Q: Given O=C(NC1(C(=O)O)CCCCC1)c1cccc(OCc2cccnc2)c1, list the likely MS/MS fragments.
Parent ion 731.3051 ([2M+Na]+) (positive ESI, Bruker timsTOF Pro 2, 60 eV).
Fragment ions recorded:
strong (>30%): 251.0797 [C13H12N2NaO2+] 252.0650 [C15H10NO3+]
medium (5-30%): 98.0961 [C6H12N+] 252.0996 [C14H15NNaO2+]
weak (<5%): 252.1244
CCS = 270.6
